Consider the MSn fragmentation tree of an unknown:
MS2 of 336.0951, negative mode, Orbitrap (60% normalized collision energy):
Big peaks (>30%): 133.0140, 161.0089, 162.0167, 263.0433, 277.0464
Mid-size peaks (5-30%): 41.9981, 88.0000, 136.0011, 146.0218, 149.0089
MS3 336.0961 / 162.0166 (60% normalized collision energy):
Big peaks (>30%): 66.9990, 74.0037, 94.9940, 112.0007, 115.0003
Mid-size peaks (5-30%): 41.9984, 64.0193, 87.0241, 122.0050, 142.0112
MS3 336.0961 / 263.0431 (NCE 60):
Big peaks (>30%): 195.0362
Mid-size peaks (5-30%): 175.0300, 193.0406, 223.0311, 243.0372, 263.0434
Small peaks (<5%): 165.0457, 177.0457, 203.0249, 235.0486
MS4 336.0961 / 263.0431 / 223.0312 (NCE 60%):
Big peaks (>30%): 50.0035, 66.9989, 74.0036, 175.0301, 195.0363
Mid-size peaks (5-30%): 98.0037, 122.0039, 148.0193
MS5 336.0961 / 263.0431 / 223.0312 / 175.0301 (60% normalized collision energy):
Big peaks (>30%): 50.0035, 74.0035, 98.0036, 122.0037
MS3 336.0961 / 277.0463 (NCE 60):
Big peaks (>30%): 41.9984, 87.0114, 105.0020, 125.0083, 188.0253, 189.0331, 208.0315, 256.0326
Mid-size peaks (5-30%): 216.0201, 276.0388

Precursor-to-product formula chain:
C16H13F3N3O2-, minus C3H7O gives C13H6F3N3O-
- By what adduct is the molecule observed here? [M-H]-
- Elemental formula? C16H14F3N3O2
- 2D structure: O=C(c1cc(C(F)(F)F)c[nH]c1=O)N(Cc1ccccn1)C1CC1
